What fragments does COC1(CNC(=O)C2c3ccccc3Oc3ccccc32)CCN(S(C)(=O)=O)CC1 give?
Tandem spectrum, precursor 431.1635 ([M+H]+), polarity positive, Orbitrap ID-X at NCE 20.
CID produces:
181.065 100
399.136 54
174.058 26
292.133 9
226.086 3
